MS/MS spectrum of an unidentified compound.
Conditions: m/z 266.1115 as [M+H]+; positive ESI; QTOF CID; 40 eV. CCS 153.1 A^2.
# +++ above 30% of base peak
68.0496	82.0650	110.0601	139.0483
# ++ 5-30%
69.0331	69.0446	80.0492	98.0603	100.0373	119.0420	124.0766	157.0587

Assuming [M+H]+, what neutral mass results? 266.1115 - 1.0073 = 265.1042 Da.
Formula: C10H14F3N3O2, +1.6 ppm, RDBE 4 (one of 14 candidates at 10 ppm).
Fragment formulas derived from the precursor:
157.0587 C4H8F3N2O+, loss of C6H7NO
139.0483 C4H6F3N2+, loss of C6H9NO2
119.0420 C4H5F2N2+, loss of C6H10FNO2
110.0601 C6H8NO+, loss of C4H7F3N2O
100.0373 C2H5F3N+, loss of C8H10N2O2
82.0650 C5H8N+, loss of C5H7F3N2O2
80.0492 C5H6N+, loss of C5H9F3N2O2
69.0446 C3H5N2+, loss of C7H10F3NO2
68.0496 C4H6N+, loss of C6H9F3N2O2
Annotation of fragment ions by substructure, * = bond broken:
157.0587 *N(C)C(=O)NCC(F)(F)F
110.0601 *Cc1c(C)noc1C
100.0373 *NCC(F)(F)F
Identified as Cc1noc(C)c1CN(C)C(=O)NCC(F)(F)F (molecular formula C10H14F3N3O2).
